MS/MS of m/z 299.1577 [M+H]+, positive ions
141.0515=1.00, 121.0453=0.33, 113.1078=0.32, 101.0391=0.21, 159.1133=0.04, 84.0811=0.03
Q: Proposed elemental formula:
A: C15H20F2N2O2
Q: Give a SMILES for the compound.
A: CC(C(=O)O)N1CCN(C(C)c2ccc(F)cc2F)CC1
Q: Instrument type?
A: Bruker timsTOF Pro 2
Q: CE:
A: 40 eV
